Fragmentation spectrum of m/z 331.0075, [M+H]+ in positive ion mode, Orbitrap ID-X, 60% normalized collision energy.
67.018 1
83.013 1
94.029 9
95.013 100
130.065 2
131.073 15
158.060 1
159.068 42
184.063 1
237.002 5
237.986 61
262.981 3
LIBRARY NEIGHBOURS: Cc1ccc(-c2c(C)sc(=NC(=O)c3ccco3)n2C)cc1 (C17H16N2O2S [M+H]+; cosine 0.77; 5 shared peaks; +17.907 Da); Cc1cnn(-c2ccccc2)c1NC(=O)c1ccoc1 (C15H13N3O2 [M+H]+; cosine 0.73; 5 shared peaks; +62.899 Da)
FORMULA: C15H11BrN2O2
FRAGMENTS: 237.002 C10H10BrN2+, 95.013 C5H3O2+, 94.029 C5H4NO+
SMILES: Cc1cc(NC(=O)c2ccco2)c2cc(Br)ccc2n1
